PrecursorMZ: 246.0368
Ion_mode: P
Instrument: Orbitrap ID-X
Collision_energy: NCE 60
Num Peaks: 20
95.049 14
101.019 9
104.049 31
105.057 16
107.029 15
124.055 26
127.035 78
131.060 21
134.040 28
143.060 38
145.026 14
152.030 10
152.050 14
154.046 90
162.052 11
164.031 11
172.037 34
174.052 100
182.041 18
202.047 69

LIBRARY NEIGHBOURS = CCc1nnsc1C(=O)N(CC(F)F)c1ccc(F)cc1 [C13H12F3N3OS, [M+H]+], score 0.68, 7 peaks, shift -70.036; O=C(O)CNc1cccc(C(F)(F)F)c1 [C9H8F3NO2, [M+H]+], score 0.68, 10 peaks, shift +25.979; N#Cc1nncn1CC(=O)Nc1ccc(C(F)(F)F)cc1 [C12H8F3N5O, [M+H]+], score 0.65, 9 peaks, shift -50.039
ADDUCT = [M+H]+
CANDIDATE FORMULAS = C7H11Cl2F2N3 (-1.2 ppm), C10H6F3NO3 (-1.9 ppm), C7H13ClFNO3S (+2.7 ppm), C6H12ClNO7 (-2.9 ppm), C5H12FN3O3S2 (-3.6 ppm); 14 CHNOPSFCl formulas within 5 ppm
FORMULA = C10H6F3NO3
SMILES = Cc1cc(C(F)(F)F)c2cc(C(=O)O)oc2n1
NAME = 6-methyl-4-(trifluoromethyl)furo[2,3-b]pyridine-2-carboxylic acid
